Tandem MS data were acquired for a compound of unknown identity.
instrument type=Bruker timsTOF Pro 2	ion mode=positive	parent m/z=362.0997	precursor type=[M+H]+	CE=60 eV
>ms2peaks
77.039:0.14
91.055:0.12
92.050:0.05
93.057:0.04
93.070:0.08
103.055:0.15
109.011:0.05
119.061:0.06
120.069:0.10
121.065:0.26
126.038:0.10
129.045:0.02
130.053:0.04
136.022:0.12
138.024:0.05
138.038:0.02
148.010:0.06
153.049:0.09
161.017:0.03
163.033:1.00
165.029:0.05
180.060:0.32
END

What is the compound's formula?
C17H19N3O2S2
Output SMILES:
Cc1sc2ncnc(NC(C)c3ccc(S(C)(=O)=O)cc3)c2c1C
Title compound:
N-[1-(4-methanesulfonylphenyl)ethyl]-5,6-dimethylthieno[2,3-d]pyrimidin-4-amine
